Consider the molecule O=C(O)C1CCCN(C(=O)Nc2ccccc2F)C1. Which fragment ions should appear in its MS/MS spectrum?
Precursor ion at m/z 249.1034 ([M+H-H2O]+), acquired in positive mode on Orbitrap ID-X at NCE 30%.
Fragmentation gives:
peak 56.0492 I=5
peak 67.0538 I=5
peak 69.0694 I=5
peak 84.0804 I=100
peak 94.0647 I=8
peak 110.0596 I=9
peak 112.0553 I=13
peak 112.0752 I=59
peak 130.0860 I=8
peak 138.0346 I=6
peak 221.1083 I=9
